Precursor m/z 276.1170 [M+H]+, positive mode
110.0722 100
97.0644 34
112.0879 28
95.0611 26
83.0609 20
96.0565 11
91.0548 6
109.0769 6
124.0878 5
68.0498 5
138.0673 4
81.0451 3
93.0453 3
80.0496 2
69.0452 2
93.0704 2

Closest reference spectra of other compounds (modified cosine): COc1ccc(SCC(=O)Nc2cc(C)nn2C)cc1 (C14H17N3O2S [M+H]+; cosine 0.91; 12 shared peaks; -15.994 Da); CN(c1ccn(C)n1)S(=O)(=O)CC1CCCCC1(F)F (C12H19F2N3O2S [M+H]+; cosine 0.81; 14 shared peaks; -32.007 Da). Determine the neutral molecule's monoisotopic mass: 275.1092. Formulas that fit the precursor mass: C9H20F2NO4P (-0.3 ppm), C14H17N3OS (+1.8 ppm), C8H20Cl2FN5 (+6.3 ppm), C6H16ClF2N7O (+8.8 ppm); 26 CHNOPSFCl formulas within 10 ppm. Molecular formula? C14H17N3OS. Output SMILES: C(Sc1ccccc1C)C(=O)Nc1cc(C)nn1C. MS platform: Bruker timsTOF Pro 2. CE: 60 eV. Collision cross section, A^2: 164.1.
